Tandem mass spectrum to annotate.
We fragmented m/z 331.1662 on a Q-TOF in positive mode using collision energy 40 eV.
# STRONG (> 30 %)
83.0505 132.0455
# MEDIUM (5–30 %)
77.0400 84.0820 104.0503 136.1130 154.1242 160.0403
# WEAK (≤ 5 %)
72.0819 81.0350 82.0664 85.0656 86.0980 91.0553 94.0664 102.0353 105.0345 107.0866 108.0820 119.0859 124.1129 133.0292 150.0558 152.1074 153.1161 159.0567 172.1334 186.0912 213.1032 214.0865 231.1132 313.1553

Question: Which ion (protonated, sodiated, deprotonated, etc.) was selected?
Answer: [M+H]+
Question: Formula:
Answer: C18H22N2O4
Question: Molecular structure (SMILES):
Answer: N1(C(=O)Cc2noc3ccccc23)CC(C)(C)OC2(CCOC2)C1
Question: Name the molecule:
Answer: 2-(1,2-benzoxazol-3-yl)-1-{7,7-dimethyl-2,6-dioxa-9-azaspiro[4.5]decan-9-yl}ethan-1-one
